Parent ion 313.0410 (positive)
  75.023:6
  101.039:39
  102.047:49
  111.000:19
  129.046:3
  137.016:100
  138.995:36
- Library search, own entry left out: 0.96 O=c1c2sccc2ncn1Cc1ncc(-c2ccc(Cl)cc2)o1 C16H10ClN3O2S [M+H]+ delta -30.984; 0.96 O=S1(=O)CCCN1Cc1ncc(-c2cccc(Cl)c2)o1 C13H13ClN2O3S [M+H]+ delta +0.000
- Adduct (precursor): [M+H]+
- Monoisotopic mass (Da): 312.0335
- Identify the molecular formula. C13H13ClN2O3S
- Rings/DBs: 8
- What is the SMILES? O=S1(=O)CCCN1Cc1ncc(-c2ccc(Cl)cc2)o1
- Which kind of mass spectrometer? Bruker timsTOF Pro 2
- CE: 60 eV
- CCS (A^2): 250.7
